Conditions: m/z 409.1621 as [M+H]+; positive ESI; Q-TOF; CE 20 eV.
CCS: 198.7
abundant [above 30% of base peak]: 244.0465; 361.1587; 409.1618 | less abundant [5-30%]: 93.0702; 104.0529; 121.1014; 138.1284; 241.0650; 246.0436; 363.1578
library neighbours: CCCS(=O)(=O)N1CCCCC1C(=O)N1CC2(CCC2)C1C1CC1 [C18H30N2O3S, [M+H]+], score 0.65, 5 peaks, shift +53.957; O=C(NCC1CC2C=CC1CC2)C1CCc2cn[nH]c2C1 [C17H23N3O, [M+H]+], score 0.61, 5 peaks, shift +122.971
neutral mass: 408.1541
candidate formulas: C20H28N2O3S2 (+1.7 ppm), C11H29ClN6O6S (-2.3 ppm), C24H24O6 (-6.0 ppm); 163 CHNOPSFCl formulas within 10 ppm
formula: C20H28N2O3S2
neutral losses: CH4S (methanethiol) to 361.1587
smiles: CSCCC(NS(=O)(=O)c1ccccc1)C(=O)NCC1CC2CC1C1CC21
name: 2-benzenesulfonamido-4-(methylsulfanyl)-N-({tricyclo[3.2.1.0,2,4]octan-6-yl}methyl)butanamide
